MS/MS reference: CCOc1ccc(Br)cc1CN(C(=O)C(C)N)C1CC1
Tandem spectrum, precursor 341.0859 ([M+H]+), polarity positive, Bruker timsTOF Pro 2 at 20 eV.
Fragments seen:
abundant: m/z 212.9915 [C9H10BrO+]
less abundant: m/z 134.0733 [C9H10O+],270.0492 [C12H17BrNO+],341.0863 [C15H22BrN2O2+]
low abundance: m/z 256.0334 [C11H15BrNO+]
